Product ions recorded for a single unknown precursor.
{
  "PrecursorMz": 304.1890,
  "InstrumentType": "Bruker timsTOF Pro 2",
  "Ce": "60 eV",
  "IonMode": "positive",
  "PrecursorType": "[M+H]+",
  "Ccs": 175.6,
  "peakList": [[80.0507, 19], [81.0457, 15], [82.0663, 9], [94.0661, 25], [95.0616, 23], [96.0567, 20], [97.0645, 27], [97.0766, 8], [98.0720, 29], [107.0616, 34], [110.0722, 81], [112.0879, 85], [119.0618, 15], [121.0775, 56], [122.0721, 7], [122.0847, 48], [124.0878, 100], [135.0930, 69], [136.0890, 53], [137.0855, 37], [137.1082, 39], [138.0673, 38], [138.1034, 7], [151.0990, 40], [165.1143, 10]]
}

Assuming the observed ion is [M+H]+, M is 304.1890 - 1.0073 = 303.1817 Da.
Accurate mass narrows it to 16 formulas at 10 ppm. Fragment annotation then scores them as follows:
C11H22FN7O2 -0.6 ppm, 98%
C12H26N5O2P -2.3 ppm, 98%
C14H21N7O +3.2 ppm, 100%
Looks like C14H21N7O is the answer: fragments fit, +3.2 ppm, RDBE 8.
What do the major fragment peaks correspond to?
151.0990 C7H11N4+, loss of C7H11N3O
138.0673 C6H8N3O+, loss of C8H14N4
136.0890 C7H10N3+, loss of C7H12N4O
124.0878 C6H10N3+, loss of C8H12N4O
122.0847 C7H10N2+, loss of C7H12N5O
121.0775 C7H9N2+, loss of C7H13N5O
112.0879 C5H10N3+, loss of C9H12N4O
110.0722 C5H8N3+, loss of C9H14N4O
107.0616 C6H7N2+, loss of C8H15N5O
Possible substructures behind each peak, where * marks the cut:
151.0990 *N1CCn2c(CC)nnc2C1
138.0673 *C(=O)Nc1cc(C)nn1C
136.0890 *CCn1c(C*)nnc1CC
112.0879 *Nc1cc(C)nn1C
Output: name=N-(1,3-dimethyl-1H-pyrazol-5-yl)-2-{3-ethyl-5H,6H,7H,8H-[1,2,4]triazolo[4,3-a]pyrazin-7-yl}acetamide; formula=C14H21N7O; smiles=CCc1nnc2n1CCN(CC(=O)Nc1cc(C)nn1C)C2
